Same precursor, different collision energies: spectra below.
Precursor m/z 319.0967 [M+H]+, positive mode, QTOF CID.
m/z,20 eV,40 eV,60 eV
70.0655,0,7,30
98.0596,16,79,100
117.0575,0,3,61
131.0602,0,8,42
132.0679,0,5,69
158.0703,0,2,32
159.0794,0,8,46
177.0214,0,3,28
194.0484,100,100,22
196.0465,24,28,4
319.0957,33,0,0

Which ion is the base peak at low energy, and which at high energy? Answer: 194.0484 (C9H9ClN3+) and 98.0596 (C5H8NO+), respectively.
Question: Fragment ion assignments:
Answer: 194.0484 C9H9ClN3+, 177.0214 C9H6ClN2+, 158.0703 C9H8N3+, 98.0596 C5H8NO+, 70.0655 C4H8N+
Question: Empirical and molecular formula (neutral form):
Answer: C15H15ClN4O2
Question: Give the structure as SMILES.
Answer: O=C1CCCC(C(=O)Nc2ccn(-c3ccccc3Cl)n2)N1
Question: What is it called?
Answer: (2R)-N-[1-(2-chlorophenyl)-1H-pyrazol-3-yl]-6-oxopiperidine-2-carboxamide
